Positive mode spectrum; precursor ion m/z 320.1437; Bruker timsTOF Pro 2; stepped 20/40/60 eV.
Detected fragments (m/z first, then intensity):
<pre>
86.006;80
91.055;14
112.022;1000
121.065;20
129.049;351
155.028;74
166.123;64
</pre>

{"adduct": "[M+H]+", "formula": "C16H21N3O2S", "smiles": "Cc1cccc(OCC(C)NC(=O)NC(C)c2nccs2)c1", "name": "1-[1-(3-methylphenoxy)propan-2-yl]-3-[1-(1,3-thiazol-2-yl)ethyl]urea"}
